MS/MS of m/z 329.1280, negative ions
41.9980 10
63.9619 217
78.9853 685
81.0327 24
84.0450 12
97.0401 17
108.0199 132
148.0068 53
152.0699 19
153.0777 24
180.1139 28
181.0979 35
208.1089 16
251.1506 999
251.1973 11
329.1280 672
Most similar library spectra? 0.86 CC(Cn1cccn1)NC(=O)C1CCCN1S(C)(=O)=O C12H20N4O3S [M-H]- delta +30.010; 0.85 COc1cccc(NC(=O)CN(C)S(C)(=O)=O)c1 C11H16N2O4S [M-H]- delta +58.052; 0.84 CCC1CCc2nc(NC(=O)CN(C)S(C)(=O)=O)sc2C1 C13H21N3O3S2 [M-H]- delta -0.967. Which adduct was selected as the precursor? [M-H]-. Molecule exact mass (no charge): 330.1362. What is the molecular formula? C13H22N4O4S. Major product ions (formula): 251.1506 C12H19N4O2-, 148.0068 C4H6NO3S-, 108.0199 C4H2N3O-, 78.9853 CH3O2S-, 63.9619 O2S-. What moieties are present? amide, sulfonamide, pyrazole. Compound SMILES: n1(CC2CCOCC2)cc(NC(=O)CN(C)S(C)(=O)=O)cn1. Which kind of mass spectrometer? Orbitrap ID-X. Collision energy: merged NCE 20/30/60.
